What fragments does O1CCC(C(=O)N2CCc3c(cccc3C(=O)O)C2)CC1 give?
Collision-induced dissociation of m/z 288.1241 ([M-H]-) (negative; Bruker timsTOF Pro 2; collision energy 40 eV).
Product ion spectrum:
peak_mz, Abund
105.0700, 3
110.0611, 3
117.0565, 3
130.0656, 14
132.0815, 100
133.0656, 29
158.0604, 3
214.1250, 2
244.1348, 33
Ion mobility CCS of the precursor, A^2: 188.2
